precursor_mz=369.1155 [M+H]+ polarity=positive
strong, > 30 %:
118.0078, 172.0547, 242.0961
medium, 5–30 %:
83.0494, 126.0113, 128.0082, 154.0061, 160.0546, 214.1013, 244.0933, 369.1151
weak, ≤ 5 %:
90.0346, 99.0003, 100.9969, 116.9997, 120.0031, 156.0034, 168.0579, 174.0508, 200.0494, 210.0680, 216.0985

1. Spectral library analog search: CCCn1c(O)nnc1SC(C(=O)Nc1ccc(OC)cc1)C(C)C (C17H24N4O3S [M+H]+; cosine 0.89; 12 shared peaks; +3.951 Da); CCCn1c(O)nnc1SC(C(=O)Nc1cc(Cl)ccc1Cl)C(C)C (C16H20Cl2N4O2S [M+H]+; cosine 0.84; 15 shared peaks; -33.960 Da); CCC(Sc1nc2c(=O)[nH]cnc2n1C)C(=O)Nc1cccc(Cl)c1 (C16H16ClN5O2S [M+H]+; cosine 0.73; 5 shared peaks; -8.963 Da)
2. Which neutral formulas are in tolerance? C14H15ClF2N8 (+1.6 ppm), C16H21ClN4O2S (+2.3 ppm), C15H21N4O3PS (+2.8 ppm), C13H18F6O5 (+6.5 ppm), C9H22ClFN4O8 (-7.6 ppm); 128 CHNOPSFCl formulas within 10 ppm
3. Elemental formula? C16H21ClN4O2S
4. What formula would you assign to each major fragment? 242.0961 C10H16N3O2S+; 172.0547 C6H10N3OS+; 118.0078 C2H4N3OS+
5. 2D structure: Oc1nnc(SC(C(=O)Nc2ccccc2Cl)C(C)C)n1CCC
6. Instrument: Bruker timsTOF Pro 2
7. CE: stepped 20/40/60 eV
8. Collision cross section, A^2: 187.6
